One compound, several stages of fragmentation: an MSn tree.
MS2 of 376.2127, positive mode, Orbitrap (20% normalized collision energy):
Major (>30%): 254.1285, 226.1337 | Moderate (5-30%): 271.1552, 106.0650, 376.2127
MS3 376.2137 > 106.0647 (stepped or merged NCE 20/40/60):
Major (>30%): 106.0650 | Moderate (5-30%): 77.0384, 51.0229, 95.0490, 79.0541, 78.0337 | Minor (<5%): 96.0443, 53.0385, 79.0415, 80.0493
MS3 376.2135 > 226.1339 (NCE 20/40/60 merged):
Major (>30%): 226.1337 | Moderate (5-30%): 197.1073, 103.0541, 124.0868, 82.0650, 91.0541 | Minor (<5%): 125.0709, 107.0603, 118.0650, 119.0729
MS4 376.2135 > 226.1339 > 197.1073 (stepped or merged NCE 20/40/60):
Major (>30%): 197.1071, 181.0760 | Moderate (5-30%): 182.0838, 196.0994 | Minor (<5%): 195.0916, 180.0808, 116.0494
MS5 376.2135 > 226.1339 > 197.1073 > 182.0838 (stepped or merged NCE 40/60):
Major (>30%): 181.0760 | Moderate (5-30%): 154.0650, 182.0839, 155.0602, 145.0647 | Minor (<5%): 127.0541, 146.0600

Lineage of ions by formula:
C22H26N5O+ -(C15H18N4O)-> C7H8N+
C22H26N5O+ -(C8H10N2O)-> C14H16N3+ -(CH3N)-> C13H13N2+ -(CH3)-> C12H10N2+
{"adduct": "[M+H]+", "formula": "C22H25N5O", "smiles": "Cc1cc(C)nc(NC(Cc2ccccc2)C(=O)NCCc2ccncc2)n1"}
